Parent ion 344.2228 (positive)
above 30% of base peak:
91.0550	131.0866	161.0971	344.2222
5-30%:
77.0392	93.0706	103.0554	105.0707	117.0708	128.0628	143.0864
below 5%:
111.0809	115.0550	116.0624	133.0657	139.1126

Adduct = [M+H]+
Candidate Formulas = C13H31ClFN5O2 (+1.4 ppm), C21H29NO3 (+2.3 ppm), C11H30FN7O2S (-3.1 ppm), C10H29N7O6 (-7.0 ppm); 19 CHNOPSFCl formulas within 10 ppm
Formula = C21H29NO3
Rdbe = 8
Smiles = CCOC1CC(NC(=O)C2(c3ccccc3)CCOCC2)C12CCC2
Instrument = Bruker timsTOF Pro 2
Collision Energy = 20/40/60 eV combined
Ccs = 182.8
